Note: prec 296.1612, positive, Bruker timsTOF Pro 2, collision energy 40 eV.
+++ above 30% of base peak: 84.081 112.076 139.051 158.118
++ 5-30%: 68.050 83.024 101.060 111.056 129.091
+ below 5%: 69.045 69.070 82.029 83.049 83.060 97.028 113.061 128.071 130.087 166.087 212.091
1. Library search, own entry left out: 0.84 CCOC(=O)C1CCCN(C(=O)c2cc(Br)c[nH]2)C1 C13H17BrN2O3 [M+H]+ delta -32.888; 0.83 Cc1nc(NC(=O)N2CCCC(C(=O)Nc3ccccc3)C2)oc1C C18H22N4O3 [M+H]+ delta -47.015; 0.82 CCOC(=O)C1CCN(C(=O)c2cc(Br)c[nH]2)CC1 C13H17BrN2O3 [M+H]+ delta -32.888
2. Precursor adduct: [M+H]+
3. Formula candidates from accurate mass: C14H27ClFNS (+0.8 ppm), C14H21N3O4 (+2.4 ppm), C12H23F2N3OS (+3.2 ppm), C12H26FN3S2 (-4.4 ppm), C14H24ClF2NO (+8.4 ppm); 20 CHNOPSFCl formulas within 10 ppm
4. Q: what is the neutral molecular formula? C14H21N3O4
5. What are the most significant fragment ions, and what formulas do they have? 139.051 C6H7N2O2+, 112.076 C6H10NO+, 84.081 C5H10N+
6. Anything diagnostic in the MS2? 84.081 = tetrahydropyridinium (piperidine type)
7. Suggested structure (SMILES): CCOC(=O)C1CCCN(C(=O)CCc2nc(C)no2)C1
